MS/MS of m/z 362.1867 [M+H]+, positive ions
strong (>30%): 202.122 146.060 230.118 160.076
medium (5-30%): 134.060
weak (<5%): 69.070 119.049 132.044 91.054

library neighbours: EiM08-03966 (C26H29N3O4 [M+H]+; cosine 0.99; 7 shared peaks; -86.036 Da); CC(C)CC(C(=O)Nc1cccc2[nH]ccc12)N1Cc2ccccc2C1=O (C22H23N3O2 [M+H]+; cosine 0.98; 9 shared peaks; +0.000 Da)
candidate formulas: C13H25FN7O2P (+0.8 ppm), C22H23N3O2 (+1.1 ppm), C11H26ClF2N7O2 (-2.9 ppm); 29 CHNOPSFCl formulas within 5 ppm
formula: C22H23N3O2
groups: amide; lactam; benzene ring; indole
smiles: CC(C)CC(C(=O)Nc1ccc2[nH]ccc2c1)N1Cc2ccccc2C1=O
instrument: Orbitrap ID-X
collision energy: stepped or merged NCE 15/20/60
